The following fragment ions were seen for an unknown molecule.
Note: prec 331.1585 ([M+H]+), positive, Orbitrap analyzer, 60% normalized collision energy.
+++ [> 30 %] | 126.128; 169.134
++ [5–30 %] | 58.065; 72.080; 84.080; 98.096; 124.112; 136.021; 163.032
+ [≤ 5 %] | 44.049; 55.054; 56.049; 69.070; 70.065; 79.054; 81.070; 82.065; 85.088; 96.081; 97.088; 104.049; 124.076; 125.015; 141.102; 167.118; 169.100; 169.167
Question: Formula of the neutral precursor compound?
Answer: C17H22N4OS
Question: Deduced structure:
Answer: CCN1CCC(CNC(=O)c2nc(-c3ccccc3)ns2)CC1
